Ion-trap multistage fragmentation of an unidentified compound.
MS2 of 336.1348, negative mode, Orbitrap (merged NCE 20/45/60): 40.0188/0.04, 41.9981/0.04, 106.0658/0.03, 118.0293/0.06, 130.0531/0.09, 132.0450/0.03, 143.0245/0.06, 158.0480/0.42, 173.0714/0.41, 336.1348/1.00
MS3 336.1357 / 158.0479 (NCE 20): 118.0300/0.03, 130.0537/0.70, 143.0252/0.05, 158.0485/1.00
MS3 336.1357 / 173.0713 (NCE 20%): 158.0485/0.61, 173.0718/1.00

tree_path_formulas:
C19H18N3O3-, minus C10H12NO2 gives C9H6N2O-
C19H18N3O3-, minus C9H9NO2 gives C10H9N2O-
Question: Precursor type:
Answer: [M-H]-
Question: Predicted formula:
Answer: C19H19N3O3
Question: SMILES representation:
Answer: COc1cccc(-c2cc(C(=O)Nc3cc(CO)ccc3C)[nH]n2)c1
